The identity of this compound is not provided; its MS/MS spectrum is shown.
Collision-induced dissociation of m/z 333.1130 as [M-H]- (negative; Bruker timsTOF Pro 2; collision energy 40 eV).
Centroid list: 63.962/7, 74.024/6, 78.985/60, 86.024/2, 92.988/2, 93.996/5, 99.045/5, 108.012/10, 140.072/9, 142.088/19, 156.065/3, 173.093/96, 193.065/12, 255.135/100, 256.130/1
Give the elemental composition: C13H22N2O6S. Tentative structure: CS(=O)(=O)N(CC(=O)O)CC1CN(C(=O)CC2CC2)CCO1.
